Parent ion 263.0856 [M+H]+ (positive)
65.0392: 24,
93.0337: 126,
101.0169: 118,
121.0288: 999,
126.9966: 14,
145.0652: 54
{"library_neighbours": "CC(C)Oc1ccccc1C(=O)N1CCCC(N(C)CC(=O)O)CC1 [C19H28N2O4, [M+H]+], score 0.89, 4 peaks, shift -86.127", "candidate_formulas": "C9H17ClF2O4 (-0.1 ppm), C13H14N2O2S (+2.8 ppm), C10H18ClF3S (+5.1 ppm), C15H15ClO2 (+8.6 ppm); 32 CHNOPSFCl formulas within 10 ppm", "formula": "C13H14N2O2S", "fragments": "145.0652 C10H9O+, 121.0288 C7H5O2+, 101.0169 C3H5N2S+, 93.0337 C6H5O+", "smiles": "CC(C)Oc1ccccc1C(=O)Nc1nccs1", "instrument": "Bruker timsTOF Pro 2", "collision_energy": "40 eV", "ccs": "154.1"}
